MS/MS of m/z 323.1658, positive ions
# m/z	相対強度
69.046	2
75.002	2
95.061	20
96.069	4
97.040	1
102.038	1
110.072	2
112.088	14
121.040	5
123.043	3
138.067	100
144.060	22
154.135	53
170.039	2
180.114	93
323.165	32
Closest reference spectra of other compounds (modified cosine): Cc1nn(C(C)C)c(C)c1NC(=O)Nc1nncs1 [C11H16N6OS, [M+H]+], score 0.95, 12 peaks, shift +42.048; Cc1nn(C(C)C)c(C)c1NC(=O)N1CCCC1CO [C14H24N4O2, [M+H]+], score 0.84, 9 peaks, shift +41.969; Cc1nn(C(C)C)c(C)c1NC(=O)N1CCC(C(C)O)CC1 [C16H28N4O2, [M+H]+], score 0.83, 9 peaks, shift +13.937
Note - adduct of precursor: [M+H]+
Possible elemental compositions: C14H22N6OS (+2.9 ppm), C12H24FN4O3P (+4.7 ppm), C13H23F5O3 (+5.5 ppm), C16H31ClS2 (+9.2 ppm); 36 CHNOPSFCl formulas within 10 ppm
Provide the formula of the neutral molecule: C14H22N6OS
Present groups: urea; pyrazole
Structural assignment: n1nc(NC(=O)Nc2c(C)nn(C(C)C)c2C)sc1C(C)C
MS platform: Bruker timsTOF Pro 2
Energy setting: 20/40/60 eV combined
Collision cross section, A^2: 186.2
